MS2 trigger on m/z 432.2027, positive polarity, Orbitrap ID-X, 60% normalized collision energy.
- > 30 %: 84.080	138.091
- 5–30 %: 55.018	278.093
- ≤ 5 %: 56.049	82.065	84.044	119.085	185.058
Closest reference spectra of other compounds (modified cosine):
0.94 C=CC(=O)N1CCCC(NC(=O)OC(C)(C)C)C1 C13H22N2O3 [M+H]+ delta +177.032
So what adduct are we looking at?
[M+H]+
Formulas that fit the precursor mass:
C18H32F3NO5S (+0.2 ppm), C24H25N5O3 (-0.7 ppm), C21H26FN5O4 (-3.4 ppm), C15H34ClN5O5S (-3.5 ppm), C17H30FN7OS2 (+3.9 ppm); 60 CHNOPSFCl formulas within 5 ppm
What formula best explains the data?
C24H25N5O3
Assign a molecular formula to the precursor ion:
C24H26N5O3+
Which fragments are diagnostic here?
84.080 = tetrahydropyridinium (piperidine type)
2D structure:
C=CC(=O)N1CCCC(n2nc(-c3ccc(Oc4ccccc4)cc3)c(C(N)=O)c2N)C1
Which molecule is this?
Btk inhibitor 2
